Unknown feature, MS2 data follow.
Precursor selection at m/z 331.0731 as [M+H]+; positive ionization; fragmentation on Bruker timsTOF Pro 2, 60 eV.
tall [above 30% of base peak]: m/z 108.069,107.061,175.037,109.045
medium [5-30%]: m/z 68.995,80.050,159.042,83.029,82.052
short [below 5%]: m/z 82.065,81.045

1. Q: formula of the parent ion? C14H14F3N2O2S+
2. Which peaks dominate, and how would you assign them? 109.045 C7H6F+; 108.069 C6H8N2+; 107.061 C6H7N2+
3. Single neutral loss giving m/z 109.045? C7H8F2N2O2S
4. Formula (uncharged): C14H13F3N2O2S
5. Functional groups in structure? benzene ring; trifluoromethyl
6. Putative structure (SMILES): Cc1cnc(CS(=O)(=O)Cc2ccc(C(F)(F)F)cc2)cn1
